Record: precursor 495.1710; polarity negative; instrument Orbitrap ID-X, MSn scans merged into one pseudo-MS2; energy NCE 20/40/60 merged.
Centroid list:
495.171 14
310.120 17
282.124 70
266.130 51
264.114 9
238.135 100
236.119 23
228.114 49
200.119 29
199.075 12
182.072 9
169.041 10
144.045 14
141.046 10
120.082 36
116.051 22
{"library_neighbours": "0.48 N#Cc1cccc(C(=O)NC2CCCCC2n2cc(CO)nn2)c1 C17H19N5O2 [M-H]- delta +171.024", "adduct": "[M-H]-", "candidate_formulas": "C25H28N4O5S (+0.5 ppm), C19H26F5N6O2P (+1.6 ppm), C17H38ClN2O8PS (+1.6 ppm), C24H31F2N2O3PS (+4.4 ppm), C18H36F3N2O4PS2 (-4.7 ppm); 179 CHNOPSFCl formulas within 5 ppm", "formula": "C25H28N4O5S", "smiles": "CCCc1nn2c(c1-c1ccc(OC)c(S(=O)(=O)Nc3ccc(CC)cc3)c1)NC(=O)CCC2=O"}
